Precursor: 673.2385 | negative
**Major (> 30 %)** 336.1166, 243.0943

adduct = [2M-H]-
formula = C19H16FN3O2
fragments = 243.0943 C14H12FN2O-
rdbe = 13
smiles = O=C(Nc1ccc(F)cc1)c1ccc(CNC(=O)c2ccc[nH]2)cc1
instrument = Bruker timsTOF Pro 2
collision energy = stepped 20/40/60 eV
ccs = 249.9
